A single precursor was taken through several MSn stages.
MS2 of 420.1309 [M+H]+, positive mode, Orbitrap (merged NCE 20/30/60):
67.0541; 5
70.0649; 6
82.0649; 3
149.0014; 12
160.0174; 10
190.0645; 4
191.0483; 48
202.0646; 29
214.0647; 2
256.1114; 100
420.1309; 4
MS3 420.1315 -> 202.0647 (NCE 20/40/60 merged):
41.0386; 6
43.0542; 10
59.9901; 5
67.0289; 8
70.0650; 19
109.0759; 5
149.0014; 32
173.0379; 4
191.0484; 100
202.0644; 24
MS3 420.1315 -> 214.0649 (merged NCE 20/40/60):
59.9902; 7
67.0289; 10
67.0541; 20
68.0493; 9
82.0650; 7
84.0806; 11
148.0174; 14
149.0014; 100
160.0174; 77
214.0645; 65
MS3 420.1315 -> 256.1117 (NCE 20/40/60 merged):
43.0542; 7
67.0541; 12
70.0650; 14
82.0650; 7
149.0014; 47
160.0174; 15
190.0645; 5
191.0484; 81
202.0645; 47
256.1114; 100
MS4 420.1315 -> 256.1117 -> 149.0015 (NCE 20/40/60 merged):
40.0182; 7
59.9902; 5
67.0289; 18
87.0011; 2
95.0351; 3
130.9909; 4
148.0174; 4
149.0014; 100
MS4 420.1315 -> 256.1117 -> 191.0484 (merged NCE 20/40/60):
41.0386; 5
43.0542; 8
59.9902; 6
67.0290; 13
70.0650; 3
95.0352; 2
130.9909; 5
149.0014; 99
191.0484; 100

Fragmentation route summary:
C16H21F3N5O3S+ -(C9H9F3N2O)-> C7H12N3O2S+
C16H21F3N5O3S+ -(C5H3F3N2O)-> C11H18N3O2S+
formula: C16H20F3N5O3S
smiles: CC(C)n1cnc(S(=O)(=O)N2CCC(Oc3nccc(C(F)(F)F)n3)CC2)c1
